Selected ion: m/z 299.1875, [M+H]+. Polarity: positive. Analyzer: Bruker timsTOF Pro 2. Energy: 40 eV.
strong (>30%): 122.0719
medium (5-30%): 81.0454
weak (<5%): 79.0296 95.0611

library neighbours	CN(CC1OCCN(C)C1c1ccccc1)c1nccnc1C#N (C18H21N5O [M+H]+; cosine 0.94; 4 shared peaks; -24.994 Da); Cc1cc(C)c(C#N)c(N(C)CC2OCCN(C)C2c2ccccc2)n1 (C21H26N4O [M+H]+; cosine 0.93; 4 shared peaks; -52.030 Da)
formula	C17H22N4O
fragments	122.0719 C6H8N3+; 81.0454 C4H5N2+; 79.0296 C4H3N2+
smiles	CN(CC1OCCN(C)C1c1ccccc1)c1cnccn1
